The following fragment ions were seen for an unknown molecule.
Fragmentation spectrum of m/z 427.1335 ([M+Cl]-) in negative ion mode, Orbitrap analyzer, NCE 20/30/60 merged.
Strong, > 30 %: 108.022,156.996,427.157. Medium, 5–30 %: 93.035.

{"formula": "C25H20N4O", "smiles": "O=C(NCCc1c[nH]c2ccccc12)c1cc(-c2cccnc2)nc2ccccc12"}
